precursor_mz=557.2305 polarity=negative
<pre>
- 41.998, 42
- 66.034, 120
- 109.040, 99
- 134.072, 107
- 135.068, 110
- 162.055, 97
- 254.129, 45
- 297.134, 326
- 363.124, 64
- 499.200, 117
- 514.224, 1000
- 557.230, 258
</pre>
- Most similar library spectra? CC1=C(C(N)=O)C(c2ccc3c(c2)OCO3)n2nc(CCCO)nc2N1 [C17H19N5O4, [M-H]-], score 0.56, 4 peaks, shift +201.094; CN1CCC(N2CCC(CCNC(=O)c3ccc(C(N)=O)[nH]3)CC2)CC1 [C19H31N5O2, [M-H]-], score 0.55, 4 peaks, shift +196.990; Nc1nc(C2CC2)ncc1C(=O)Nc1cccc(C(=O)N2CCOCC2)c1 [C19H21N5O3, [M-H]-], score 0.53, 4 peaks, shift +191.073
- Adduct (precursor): [M-H]-
- Formula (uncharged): C30H31FN6O4
- Which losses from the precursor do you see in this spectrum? CHNO (isocyanic acid) to 514.224
- Identify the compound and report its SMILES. COc1c(C)cc(NC(=O)c2nn(Cc3ccc(F)cc3)c3c2CN(C(=O)c2ccc[nH]2)CC3(C)C(N)=O)cc1C
- Instrument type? Orbitrap ID-X, MSn scans merged into one pseudo-MS2
- Collision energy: stepped or merged NCE 20/30/40/60
